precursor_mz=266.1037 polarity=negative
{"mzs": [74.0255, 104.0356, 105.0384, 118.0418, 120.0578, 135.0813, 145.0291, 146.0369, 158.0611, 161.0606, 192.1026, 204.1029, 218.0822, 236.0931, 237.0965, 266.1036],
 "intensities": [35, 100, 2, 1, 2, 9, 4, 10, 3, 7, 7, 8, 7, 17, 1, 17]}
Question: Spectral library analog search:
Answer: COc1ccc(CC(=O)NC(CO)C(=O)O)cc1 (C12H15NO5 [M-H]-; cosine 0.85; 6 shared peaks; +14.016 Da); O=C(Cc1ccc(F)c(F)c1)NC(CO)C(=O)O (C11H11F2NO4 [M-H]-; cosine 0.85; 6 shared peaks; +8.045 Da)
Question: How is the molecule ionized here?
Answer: [M-H]-
Question: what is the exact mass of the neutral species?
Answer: 267.1107
Question: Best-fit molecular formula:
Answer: C13H17NO5
Question: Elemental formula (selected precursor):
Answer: C13H16NO5-
Question: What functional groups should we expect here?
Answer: carboxylic acid; amide; alcohol; methoxy; benzene ring
Question: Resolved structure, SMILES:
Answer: COc1cc(CC(=O)NC(CO)C(=O)O)ccc1C
Question: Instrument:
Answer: Bruker timsTOF Pro 2
Question: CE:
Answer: stepped 20/40/60 eV
Question: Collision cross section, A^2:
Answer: 164.7
